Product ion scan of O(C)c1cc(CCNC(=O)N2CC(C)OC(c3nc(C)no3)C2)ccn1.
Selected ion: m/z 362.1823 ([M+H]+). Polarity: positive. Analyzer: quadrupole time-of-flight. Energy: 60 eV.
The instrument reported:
{77.039 | 204 <C6H5+> / 78.034 | 54 <C5H4N+> / 83.024 | 57 <C3H3N2O+> / 92.050 | 22 <C6H6N+> / 93.058 | 64 <C6H7N+> / 104.050 | 720 <C7H6N+> / 120.045 | 68 <C7H6NO+> / 121.053 | 132 <C5H5N4+> / 123.068 | 76 <C5H7N4+> / 136.076 | 1000 <C8H10NO+> / 179.082 | 22 <C9H11N2O2+>}
CCS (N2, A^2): 175.4
